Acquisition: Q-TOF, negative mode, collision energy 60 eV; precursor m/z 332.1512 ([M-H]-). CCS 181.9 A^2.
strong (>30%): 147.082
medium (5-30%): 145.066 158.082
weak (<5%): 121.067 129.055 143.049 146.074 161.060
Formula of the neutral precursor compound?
C18H23NO5
Resolved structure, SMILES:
Cc1cc2c(cc1C)C(C(=O)NCC1(C(=O)O)CCOCC1)CO2
Name:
4-{[(5,6-dimethyl-2,3-dihydro-1-benzofuran-3-yl)formamido]methyl}oxane-4-carboxylic acid
